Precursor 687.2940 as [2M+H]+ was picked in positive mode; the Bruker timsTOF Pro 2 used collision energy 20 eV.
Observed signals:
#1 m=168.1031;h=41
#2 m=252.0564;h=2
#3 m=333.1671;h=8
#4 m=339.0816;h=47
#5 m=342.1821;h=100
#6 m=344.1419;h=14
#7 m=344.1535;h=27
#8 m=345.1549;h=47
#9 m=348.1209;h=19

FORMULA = C19H21NO5
SMILES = COc1coc(C(=O)N2CC(c3ccccc3C)OCC2C)cc1=O
